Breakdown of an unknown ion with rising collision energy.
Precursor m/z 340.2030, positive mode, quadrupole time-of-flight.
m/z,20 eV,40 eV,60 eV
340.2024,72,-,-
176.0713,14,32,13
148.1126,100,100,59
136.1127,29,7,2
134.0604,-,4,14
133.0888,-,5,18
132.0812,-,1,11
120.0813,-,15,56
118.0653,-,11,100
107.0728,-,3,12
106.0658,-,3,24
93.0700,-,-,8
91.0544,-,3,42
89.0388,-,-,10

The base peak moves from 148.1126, C10H14N+, at the lowest energy to 118.0653, C8H8N+, at the highest.
adduct	[M+H]+
formula	C20H25N3O2
smiles	CCN(C)c1ccccc1CNC(=O)c1ccc(CNC(C)=O)cc1
